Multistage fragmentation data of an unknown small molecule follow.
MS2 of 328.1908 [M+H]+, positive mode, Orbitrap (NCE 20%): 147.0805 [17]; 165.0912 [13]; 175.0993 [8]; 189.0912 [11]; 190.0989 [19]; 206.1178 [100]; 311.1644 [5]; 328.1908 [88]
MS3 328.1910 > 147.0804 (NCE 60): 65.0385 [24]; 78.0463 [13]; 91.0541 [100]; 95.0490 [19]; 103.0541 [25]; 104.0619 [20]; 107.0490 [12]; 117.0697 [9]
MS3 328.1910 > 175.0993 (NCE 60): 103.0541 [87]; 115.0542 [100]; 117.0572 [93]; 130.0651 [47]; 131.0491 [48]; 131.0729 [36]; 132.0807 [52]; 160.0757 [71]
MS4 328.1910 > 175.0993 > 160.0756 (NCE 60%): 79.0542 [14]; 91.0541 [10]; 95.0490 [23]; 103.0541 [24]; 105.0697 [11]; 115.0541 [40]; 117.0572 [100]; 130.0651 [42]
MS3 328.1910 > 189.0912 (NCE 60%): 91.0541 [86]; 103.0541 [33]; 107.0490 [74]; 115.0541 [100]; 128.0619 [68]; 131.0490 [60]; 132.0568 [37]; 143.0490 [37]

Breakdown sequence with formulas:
C20H26NO3+ -(C10H15NO2)-> C10H11O+
C20H26NO3+ -(C9H13O2)-> C11H13NO+ -(CH3)-> C10H10NO+
C20H26NO3+ -(C8H13NO)-> C12H13O2+
FORMULA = C20H25NO3
SMILES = CCc1ccc(OCC2NCCc3cc(OC)c(OC)cc32)cc1
